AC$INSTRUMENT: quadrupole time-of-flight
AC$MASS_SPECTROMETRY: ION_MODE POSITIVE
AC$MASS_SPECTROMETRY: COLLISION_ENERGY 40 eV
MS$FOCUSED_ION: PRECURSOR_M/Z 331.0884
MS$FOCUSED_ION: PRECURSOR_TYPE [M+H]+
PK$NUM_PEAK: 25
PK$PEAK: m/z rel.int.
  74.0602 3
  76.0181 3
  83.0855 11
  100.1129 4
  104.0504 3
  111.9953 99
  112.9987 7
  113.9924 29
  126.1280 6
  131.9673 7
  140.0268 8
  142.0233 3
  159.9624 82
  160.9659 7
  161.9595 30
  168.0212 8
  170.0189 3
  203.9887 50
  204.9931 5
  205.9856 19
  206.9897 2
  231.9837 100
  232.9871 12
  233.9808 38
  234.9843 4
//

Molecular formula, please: C14H19ClN2O3S. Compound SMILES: CC(C(=O)NC1CCCCC1)S(=O)(=O)c1ncccc1Cl.
